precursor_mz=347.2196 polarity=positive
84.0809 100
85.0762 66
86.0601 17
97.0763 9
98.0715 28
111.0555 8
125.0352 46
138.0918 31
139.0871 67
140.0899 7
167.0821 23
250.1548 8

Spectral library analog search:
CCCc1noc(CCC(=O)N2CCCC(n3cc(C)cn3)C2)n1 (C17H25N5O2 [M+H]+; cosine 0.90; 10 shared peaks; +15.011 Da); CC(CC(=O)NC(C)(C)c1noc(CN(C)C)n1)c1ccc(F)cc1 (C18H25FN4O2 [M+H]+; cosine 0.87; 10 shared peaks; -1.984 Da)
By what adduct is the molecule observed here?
[M+H]+
What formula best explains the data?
C17H26N6O2
Structural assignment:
CCCc1noc(CCC(=O)N2CCCC(n3nc(C)nc3C)C2)n1
Record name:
1-[3-(3,5-dimethyl-1H-1,2,4-triazol-1-yl)piperidin-1-yl]-3-(3-propyl-1,2,4-oxadiazol-5-yl)propan-1-one
Instrument:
Bruker timsTOF Pro 2
Which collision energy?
40 eV
CCS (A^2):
175.9
